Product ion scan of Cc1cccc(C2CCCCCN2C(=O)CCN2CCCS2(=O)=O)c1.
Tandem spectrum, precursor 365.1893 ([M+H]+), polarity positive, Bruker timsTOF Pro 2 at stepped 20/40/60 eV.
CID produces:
134.027 100 C4H8NO2S+
365.190 90 C19H29N2O3S+
105.070 52 C8H9+
190.160 48 C13H20N+
131.086 20 C10H11+
173.133 11 C13H17+
136.025 5
70.066 5 C4H8N+
193.064 5 C6H13N2O3S+
81.070 4 C6H9+
91.055 4 C7H7+
176.038 3 C6H10NO3S+
79.054 3 C6H7+
145.102 3 C11H13+
244.170 2 C16H22NO+
119.086 2 C9H11+
84.081 2 C5H10N+
CCS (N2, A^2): 184.6
